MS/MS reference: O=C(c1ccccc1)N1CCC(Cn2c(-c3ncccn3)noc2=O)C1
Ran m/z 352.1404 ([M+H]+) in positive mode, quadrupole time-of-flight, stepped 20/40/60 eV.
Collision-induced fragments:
77.040:31 105.034:100 230.105:6 352.141:70
